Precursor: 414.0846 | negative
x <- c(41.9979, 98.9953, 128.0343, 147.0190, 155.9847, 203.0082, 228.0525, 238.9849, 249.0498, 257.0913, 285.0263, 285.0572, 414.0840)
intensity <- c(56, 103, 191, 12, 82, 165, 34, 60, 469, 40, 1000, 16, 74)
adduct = [M-H]-
formula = C20H18ClN3O5
fragments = 285.0263 C11H10ClN2O5-, 257.0913 C14H13N2O3-, 249.0498 C11H9N2O5-, 238.9849 C9H4ClN2O4-, 203.0082 C9H3N2O4-, 155.9847 C6H3ClNO2-, 128.0343 C5H6NO3-, 41.9979 CNO-
groups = ester, amide, nitro, benzene ring, indole, aryl chloride
smiles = CCOC(=O)C(Cc1c[nH]c2ccccc12)NC(=O)c1ccc([N+](=O)[O-])cc1Cl
instrument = Orbitrap ID-X
collision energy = NCE 15
